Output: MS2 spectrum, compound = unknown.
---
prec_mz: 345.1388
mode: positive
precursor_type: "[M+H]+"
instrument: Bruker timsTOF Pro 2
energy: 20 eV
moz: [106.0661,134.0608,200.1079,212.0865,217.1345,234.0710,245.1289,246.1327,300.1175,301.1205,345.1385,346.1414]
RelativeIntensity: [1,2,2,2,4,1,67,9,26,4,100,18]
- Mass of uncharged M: 344.1307
- Assign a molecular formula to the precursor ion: C17H21N4O2S+
- Identify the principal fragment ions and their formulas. 300.1175 C16H18N3OS+; 245.1289 C14H17N2O2+; 217.1345 C13H17N2O+
- Ion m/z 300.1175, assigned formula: C16H18N3OS+
- Neutral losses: CH3NO (formamide (or NH3 + CO)) to 300.1175
- So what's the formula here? C17H20N4O2S
- DBE: 10
- Substructure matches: amide, tertiary amine, benzene ring, piperidine, thiazole
- Inferred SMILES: NC(=O)C(c1ccccc1)N1CCC(C(=O)Nc2nccs2)CC1
- Can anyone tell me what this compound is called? 1-[carbamoyl(phenyl)methyl]-N-(1,3-thiazol-2-yl)piperidine-4-carboxamide
